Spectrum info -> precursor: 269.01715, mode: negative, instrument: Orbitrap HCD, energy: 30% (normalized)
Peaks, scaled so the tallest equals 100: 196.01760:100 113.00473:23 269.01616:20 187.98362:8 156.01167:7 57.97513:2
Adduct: [M-H]-
Precursor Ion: C9H9N4O2S2-
Formula: C9H10N4O2S2
Rdbe: 7
Class: Benzenesulfonamides
Smiles: Cc1nnc(NS(=O)(=O)c2ccc(N)cc2)s1
Name: sulfamethizole
